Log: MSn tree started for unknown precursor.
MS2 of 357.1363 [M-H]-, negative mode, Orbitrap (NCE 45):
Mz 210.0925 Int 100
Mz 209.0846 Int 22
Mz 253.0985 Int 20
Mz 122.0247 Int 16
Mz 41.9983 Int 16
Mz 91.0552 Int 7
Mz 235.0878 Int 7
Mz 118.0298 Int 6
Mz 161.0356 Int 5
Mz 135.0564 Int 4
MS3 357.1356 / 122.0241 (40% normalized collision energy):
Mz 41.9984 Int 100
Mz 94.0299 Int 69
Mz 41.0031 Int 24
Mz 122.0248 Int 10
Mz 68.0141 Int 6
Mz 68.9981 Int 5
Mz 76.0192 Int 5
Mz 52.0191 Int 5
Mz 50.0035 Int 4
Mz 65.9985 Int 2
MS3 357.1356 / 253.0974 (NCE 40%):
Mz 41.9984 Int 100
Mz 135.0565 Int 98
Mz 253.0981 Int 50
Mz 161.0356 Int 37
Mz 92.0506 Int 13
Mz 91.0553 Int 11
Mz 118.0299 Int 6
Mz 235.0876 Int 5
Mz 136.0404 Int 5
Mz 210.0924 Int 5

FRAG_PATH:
C21H17N4O2-, minus C6H4N2 gives C15H13N2O2-
{"formula": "C21H18N4O2", "smiles": "Cc1cccc(C(=O)Nc2ccc(C(=O)NN=Cc3cccnc3)cc2)c1"}
